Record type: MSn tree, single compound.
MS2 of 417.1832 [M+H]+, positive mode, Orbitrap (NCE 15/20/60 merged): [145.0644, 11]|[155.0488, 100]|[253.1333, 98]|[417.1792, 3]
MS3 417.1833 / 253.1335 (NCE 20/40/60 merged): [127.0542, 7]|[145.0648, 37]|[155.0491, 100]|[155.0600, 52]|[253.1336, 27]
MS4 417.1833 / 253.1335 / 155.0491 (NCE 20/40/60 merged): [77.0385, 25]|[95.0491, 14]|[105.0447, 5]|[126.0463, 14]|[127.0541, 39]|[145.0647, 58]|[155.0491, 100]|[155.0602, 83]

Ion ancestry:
C23H22FN6O+, minus C7H5FN4 gives C16H17N2O+, minus C5H10N2 gives C11H7O+
{"formula": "C23H21FN6O", "smiles": "O=C(c1cccc2ccccc12)N1CCN(Cc2nnnn2-c2cccc(F)c2)CC1"}
